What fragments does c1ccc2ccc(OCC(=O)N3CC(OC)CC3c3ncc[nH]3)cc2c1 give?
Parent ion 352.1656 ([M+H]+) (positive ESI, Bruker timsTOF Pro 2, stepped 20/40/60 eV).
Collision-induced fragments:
M 5 to 30%: [157.0653,129.0703,127.0547,95.0610]
S over 30%: [352.1663,119.0609]
CCS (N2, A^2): 177.4
